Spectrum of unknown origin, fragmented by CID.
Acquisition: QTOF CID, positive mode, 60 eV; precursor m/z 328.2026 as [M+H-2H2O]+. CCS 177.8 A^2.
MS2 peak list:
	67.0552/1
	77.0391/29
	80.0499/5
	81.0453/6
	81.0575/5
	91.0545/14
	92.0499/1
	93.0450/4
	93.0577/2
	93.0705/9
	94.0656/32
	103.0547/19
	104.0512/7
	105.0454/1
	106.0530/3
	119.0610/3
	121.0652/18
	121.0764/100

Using [M+H-2H2O]+, the arithmetic 328.2026 + 35.0139 gives 363.2165 Da for M.
Within 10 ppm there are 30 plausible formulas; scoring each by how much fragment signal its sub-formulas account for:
C16H30FN3O5 -1.4 ppm, 99%
C19H29N3O4 +1.8 ppm, 97%
C13H30N7O3P +4.6 ppm, 97%
C12H26FN9O3 +6.0 ppm, 99%
C16H33N3O4S -7.5 ppm, 97%
Candidate C19H29N3O4 preferred (+1.8 ppm, RDBE 7); candidates such as C16H30FN3O5 achieve the same coverage only with more heteroatom kinds.
Interpreting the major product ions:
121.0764 C7H9N2+, loss of C12H17NO2
121.0652 C8H9O+, loss of C11H17N3O
94.0656 C6H8N+, loss of C13H18N2O2
91.0545 C7H7+, loss of C12H19N3O2
77.0391 C6H5+, loss of C13H21N3O2
Structural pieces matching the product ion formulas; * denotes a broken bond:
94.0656 *c1c(C)cn(C)c1*
Pretty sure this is Cc1cn(C)c(CC(=O)N2CC(O)CC2C)c1C(=O)N1CC(O)CC1C - formula checks out as C19H29N3O4.
